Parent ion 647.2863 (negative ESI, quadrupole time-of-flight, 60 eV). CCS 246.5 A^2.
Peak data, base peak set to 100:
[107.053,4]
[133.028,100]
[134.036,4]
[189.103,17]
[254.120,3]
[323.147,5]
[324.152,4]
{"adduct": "[2M-H]-", "formula": "C19H20N2O3", "precursor_ion": "C38H39N4O6-", "groups": "amide; lactam; phenol; benzene ring; piperazine", "name": "4-[2-(3-hydroxyphenyl)acetyl]-3-(2-methylphenyl)piperazin-2-one", "smiles": "Cc1ccccc1C1C(=O)NCCN1C(=O)Cc1cccc(O)c1"}
